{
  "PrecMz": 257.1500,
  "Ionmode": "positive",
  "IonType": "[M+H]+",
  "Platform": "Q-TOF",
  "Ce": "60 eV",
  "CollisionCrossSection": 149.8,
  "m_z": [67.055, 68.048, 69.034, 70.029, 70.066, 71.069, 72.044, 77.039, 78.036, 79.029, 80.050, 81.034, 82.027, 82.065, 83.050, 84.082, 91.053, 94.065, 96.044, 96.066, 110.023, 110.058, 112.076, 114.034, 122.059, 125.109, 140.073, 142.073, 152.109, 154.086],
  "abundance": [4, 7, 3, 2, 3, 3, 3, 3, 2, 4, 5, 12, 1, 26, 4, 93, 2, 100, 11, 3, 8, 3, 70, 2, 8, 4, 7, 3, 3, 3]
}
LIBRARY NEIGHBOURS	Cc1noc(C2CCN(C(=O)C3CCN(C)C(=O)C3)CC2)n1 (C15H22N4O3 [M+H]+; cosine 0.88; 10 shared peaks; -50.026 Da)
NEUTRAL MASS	256.1423
FORMULA	C12H20N2O4
FRAGMENTS	112.076 C6H10NO+; 94.065 C6H8N+; 84.082 C5H10N+
RDBE	4
GROUPS	carboxylic acid, amide, lactam
NAME	3-[N-ethyl-1-(1-methyl-2-oxopiperidin-4-yl)formamido]propanoic acid
SMILES	CCN(CCC(=O)O)C(=O)C1CCN(C)C(=O)C1
